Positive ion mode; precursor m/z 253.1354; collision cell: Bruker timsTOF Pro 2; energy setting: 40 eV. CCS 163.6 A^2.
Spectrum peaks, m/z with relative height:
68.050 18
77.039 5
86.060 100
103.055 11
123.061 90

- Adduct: [M+H]+
- Chemical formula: C13H17FN2O2
- Translate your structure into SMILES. Cc1ccc(CNC(=O)C2CC(O)CN2)cc1F
